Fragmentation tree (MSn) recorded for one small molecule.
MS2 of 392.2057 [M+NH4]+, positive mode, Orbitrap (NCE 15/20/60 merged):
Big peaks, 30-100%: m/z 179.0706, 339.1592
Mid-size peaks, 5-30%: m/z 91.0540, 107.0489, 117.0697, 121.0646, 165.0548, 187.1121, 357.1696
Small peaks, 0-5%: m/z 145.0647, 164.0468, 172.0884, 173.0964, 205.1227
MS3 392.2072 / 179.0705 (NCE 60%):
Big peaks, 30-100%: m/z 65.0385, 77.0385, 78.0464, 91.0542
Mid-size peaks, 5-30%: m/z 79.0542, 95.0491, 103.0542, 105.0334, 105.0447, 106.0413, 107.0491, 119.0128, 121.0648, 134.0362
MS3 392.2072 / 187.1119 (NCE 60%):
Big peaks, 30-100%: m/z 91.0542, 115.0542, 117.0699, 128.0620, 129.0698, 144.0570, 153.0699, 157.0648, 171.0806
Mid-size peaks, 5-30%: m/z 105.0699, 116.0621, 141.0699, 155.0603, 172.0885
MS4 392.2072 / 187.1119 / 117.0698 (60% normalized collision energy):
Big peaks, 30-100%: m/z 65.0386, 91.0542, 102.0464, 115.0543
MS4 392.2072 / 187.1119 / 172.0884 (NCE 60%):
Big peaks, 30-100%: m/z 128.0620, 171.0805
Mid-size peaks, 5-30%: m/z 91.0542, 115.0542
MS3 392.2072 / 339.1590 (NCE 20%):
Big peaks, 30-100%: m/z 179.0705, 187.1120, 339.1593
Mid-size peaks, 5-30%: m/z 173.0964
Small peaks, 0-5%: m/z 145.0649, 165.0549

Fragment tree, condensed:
C21H30NO6+, minus C11H19NO3 gives C10H11O3+
C21H30NO6+, minus C8H15NO5 gives C13H15O+, minus C4H6O gives C9H9+
C21H30NO6+, minus C8H15NO5 gives C13H15O+, minus CH3 gives C12H12O+
C21H30NO6+, minus H7NO2 gives C21H23O4+
Formula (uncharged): C21H26O6. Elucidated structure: O1COc2cc(CCc3ccc(OCC(O)C(C)(C)O)cc3)cc(OC)c21. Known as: 1-[4-[2-(7-methoxy-1,3-benzodioxol-5-yl)ethyl]phenoxy]-3-methylbutane-2,3-diol.
